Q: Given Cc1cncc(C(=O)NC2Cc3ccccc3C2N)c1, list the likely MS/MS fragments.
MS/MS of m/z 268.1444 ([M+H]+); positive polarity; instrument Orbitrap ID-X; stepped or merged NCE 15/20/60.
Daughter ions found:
strong: 92.0492 110.0598 120.0441 251.1180
medium: 65.0384
